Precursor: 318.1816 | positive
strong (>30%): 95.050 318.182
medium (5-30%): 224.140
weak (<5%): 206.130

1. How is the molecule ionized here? [M+H]+
2. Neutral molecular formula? C17H23N3O3
3. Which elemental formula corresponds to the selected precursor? C17H24N3O3+
4. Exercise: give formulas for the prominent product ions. 224.140 C11H18N3O2+; 95.050 C6H7O+
5. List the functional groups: alcohol, tertiary amine, piperidine, furan
6. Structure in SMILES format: Cc1ccoc1CN1CCCC(O)(Cc2nc(C3CC3)no2)C1
7. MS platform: Bruker timsTOF Pro 2
8. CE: 20 eV
9. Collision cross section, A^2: 175.5
